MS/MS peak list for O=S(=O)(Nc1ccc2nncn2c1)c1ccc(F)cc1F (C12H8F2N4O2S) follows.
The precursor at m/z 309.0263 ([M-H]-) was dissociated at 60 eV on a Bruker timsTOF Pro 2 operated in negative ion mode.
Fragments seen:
- (89.0033; 2)
- (91.0306; 4)
- (93.0155; 100)
- (105.0337; 3)
- (113.0208; 63)
- (119.0368; 18)
- (120.0258; 64)
- (129.0144; 5)
- (131.0363; 31)
- (132.0439; 19)
- (133.0523; 79)
- (163.0293; 8)
- (183.0357; 10)
- (196.0449; 12)
- (225.0574; 9)
